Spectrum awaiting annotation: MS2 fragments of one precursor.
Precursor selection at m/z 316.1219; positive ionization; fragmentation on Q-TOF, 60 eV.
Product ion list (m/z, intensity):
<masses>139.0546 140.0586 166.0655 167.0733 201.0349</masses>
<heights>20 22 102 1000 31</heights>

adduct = [M+H]+
neutral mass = 315.1138
formula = C17H18ClN3O
groups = amide, secondary amine, benzene ring, pyridine, aryl chloride
smiles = O=C(CNC(c1cccc(Cl)c1)c1ccccn1)NC1CC1
name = 2-{[(3-chlorophenyl)(pyridin-2-yl)methyl]amino}-N-cyclopropylacetamide
